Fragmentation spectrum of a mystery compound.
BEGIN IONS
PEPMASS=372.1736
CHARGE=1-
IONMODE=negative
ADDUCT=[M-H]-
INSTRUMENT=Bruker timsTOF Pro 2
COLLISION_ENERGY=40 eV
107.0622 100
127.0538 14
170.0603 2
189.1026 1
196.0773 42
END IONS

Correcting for [M-H]-, the parent compound comes out at 372.1736 + 1.0073 = 373.1809 Da.
Formula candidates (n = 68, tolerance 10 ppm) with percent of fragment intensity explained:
C16H23N9S +3.1 ppm, 100%
C18H21F2N7 -4.8 ppm, 100%
C23H23N3O2 +5.0 ppm, 100%
Equal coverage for C23H23N3O2 and C16H23N9S in the MS/MS; the formula we report is C23H23N3O2 (+5.0 ppm, RDBE 14).
Subformula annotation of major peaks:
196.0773 C13H10NO-, loss of C10H12N2O
127.0538 C10H7-, loss of C13H15N3O2
107.0622 C6H7N2-, loss of C17H15NO2
Our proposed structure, Cc1ccc(NC(=O)C2CCCN(C(=O)c3ccc4ccccc4c3)C2)nc1, matches the formula C23H23N3O2.
